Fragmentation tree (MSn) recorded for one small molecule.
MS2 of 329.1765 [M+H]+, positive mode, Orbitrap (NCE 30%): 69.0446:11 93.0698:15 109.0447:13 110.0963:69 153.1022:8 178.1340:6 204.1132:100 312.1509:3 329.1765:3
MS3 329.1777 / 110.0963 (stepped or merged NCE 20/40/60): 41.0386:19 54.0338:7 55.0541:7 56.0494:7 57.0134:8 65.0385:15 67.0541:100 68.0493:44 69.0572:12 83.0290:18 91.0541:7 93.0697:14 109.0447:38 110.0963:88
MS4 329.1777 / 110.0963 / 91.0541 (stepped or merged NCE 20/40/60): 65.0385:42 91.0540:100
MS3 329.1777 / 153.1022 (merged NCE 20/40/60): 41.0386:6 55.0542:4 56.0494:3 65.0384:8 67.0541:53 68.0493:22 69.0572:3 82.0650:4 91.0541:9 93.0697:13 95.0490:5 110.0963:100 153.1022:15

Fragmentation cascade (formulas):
C18H22FN4O+, minus C11H10FN3O gives C7H12N+, minus H5N gives C7H7+
C18H22FN4O+, minus C10H9FN2 gives C8H13N2O+
Formula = C18H21FN4O
Smiles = O=C(NCc1ccc(F)cc1)N1C2CCC1CC(n1cccn1)C2
